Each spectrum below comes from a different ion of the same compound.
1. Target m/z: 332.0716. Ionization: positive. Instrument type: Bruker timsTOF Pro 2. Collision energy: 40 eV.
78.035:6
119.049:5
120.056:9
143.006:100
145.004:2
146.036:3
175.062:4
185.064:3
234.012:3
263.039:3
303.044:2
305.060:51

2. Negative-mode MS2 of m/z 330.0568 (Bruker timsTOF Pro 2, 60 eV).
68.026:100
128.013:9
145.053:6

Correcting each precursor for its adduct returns 331.0643 from 332.0716 as [M+H]+; 331.0641 from 330.0568 as [M-H]-.
{"formula": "C15H11ClFN5O", "fragments": "from the [M-H]- precursor, 128.013 C8H2NO-; 68.026 C2H2N3-", "smiles": "O=C(NCc1ccc(F)c(Cl)c1)c1ccnc(-n2cncn2)c1"}
